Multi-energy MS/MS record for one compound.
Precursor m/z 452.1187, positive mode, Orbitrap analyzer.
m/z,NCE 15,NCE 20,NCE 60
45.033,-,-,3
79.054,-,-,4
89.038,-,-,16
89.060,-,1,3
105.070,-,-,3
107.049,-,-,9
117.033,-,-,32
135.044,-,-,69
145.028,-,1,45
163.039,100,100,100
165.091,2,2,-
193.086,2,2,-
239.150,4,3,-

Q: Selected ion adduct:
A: [M+NH4]+
Q: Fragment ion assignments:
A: 163.039 C9H7O3+; 145.028 C9H5O2+; 135.044 C8H7O2+; 117.033 C8H5O+; 89.038 C7H5+
Q: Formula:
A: C20H18O11
Q: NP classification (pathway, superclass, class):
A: Shikimates and Phenylpropanoids / Phenylpropanoids (C6-C3) / Cinnamic acids and derivatives
Q: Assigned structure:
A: OC(=O)C(OC(=O)C=Cc1ccc(O)c(O)c1)C(O)(Cc1ccc(O)c(O)c1)C(=O)O
Q: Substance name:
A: Fukinolic acid
Q: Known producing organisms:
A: Actaea racemosa, Petasites japonicus, Actaea simplex, among others
